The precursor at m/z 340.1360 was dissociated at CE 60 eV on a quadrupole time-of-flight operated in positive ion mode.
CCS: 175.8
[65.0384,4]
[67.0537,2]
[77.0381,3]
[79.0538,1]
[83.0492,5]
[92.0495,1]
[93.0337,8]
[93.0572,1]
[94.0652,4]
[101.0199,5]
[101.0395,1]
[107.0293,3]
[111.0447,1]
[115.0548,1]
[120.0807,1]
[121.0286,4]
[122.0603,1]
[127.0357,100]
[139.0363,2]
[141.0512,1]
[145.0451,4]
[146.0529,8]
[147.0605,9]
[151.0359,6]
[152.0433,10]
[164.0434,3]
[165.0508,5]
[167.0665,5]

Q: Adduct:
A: [M+H]+
Q: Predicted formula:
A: C17H19F2NO4
Q: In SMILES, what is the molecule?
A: O=C(C1=CC(O)C(O)C(O)C1)N1CC(Cc2ccc(F)c(F)c2)C1
